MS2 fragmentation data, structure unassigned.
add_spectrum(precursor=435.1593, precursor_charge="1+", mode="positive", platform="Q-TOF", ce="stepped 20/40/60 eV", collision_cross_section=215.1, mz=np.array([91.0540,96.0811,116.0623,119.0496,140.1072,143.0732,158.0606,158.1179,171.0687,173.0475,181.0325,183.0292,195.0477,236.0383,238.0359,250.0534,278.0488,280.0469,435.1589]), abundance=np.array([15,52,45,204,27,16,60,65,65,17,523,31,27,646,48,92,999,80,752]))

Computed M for [M+H]+: 435.1593 - 1.0073 = 434.1520
Tolerance 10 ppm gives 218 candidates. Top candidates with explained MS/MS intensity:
C13H24FN10O2PS -1.3 ppm, 80%
C19H20F2N6O4 +1.4 ppm, 90%
C12H28FN6O6PS +1.7 ppm, 69%
C21H26N2O6S +2.0 ppm, 95%
Of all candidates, C21H26N2O6S explains the product ions best (+2.0 ppm, RDBE 10).
The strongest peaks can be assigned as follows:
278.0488 C13H12NO4S+, loss of C8H15NO2
250.0534 C12H12NO3S+, loss of C9H15NO3
236.0383 C11H10NO3S+, loss of C10H17NO3
158.1179 C8H16NO2+, loss of C13H11NO4S
158.0606 C10H8NO+, loss of C11H19NO5S
119.0496 C8H7O+, loss of C13H20N2O5S
96.0811 C6H10N+, loss of C15H17NO6S
Product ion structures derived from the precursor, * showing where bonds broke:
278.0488 *C(=O)CCc1ncc(-c2ccc(S(C)(=O)=O)cc2)o1
250.0534 *CCc1ncc(-c2ccc(S(C)(=O)=O)cc2)o1
236.0383 *Cc1ncc(-c2ccc(S(C)(=O)=O)cc2)o1
158.1179 *N1CCCC(CCC(=O)O)C1
Name: 3-(1-{3-[5-(4-methanesulfonylphenyl)-1,3-oxazol-2-yl]propanoyl}piperidin-3-yl)propanoic acid; Formula: C21H26N2O6S; SMILES: CS(=O)(=O)c1ccc(-c2cnc(CCC(=O)N3CCCC(CCC(=O)O)C3)o2)cc1
Heads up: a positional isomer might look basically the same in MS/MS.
